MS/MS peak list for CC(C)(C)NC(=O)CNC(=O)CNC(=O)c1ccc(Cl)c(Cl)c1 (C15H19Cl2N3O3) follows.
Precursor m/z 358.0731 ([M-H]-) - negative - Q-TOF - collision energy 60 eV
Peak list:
74.024	48
85.042	48
99.020	85
113.036	276
127.089	118
129.103	999
144.960	62
155.083	32
Collision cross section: 181.6
